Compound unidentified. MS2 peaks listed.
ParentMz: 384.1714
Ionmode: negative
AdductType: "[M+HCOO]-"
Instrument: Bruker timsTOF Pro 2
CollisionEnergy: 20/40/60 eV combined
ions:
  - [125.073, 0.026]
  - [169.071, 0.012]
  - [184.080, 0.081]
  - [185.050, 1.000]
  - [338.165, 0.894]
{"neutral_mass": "339.1729", "precursor_ion": "C16H26N5O4S-", "fragments": "338.165 C15H24N5O2S-; 185.050 C6H9N4OS-; 184.080 C9H14NOS-", "neutral_losses": "CH2O2 (formic acid from the adduct) to 338.165", "formula": "C15H25N5O2S", "rdbe": "6", "groups": "amide, thioether", "name": "N-cyclohexyl-2-{[1-(oxan-4-yl)-1H-1,2,3,4-tetrazol-5-yl]sulfanyl}propanamide", "smiles": "CC(Sc1nnnn1C1CCOCC1)C(=O)NC1CCCCC1"}
